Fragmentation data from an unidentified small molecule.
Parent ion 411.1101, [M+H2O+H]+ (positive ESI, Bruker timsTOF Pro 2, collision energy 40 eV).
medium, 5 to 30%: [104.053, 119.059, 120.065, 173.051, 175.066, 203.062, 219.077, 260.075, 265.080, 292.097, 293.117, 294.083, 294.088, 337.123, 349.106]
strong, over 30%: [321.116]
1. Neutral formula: C20H13FN4O4
2. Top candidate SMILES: O=C1CCC2(C(=O)O)N1c1ccc(F)cc1-c1nc(=O)c(-c3ccccc3)nn12
